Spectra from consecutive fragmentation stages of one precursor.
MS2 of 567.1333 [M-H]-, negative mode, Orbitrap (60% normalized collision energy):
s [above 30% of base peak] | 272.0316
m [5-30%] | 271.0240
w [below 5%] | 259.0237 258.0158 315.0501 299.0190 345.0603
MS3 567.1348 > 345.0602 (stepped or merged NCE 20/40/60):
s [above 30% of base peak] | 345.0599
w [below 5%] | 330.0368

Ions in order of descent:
C25H27O15- -(C8H14O7)-> C17H13O8-
1. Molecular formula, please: C25H28O15
2. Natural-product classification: Shikimates and Phenylpropanoids; Xanthones
3. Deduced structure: COc1cc2c(=O)c3c(O)c(C4OC(COC5OCC(O)(CO)C5O)C(O)C(O)C4O)c(O)cc3oc2cc1O
4. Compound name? Polygalaxanthone III
